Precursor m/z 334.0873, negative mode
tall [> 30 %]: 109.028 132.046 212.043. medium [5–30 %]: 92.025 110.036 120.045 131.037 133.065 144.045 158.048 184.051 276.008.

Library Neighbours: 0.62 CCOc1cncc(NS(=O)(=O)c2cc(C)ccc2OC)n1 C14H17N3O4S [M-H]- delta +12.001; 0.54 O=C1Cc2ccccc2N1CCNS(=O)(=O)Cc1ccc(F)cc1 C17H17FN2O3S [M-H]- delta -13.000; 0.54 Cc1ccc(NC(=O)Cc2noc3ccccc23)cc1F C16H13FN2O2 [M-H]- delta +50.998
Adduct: [M-H]-
Neutral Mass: 335.0940
Formula: C15H17N3O4S
Smiles: CCOc1cncc(NS(=O)(=O)c2cccc3c2OCCC3)n1
Instrument: Bruker timsTOF Pro 2
Collision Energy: 60 eV
Ccs: 173.8
